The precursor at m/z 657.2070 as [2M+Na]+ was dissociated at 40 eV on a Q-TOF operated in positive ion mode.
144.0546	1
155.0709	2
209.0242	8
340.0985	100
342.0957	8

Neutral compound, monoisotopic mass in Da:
317.1086
Chemical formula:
C17H19NO3S
What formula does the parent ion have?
C34H38N2NaO6S2+
Formula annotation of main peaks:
340.0985 C17H19NNaO3S+; 209.0242 C8H10NaO3S+
Compound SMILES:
COc1ccc(C)cc1S(=O)(=O)N1c2ccccc2CC1C
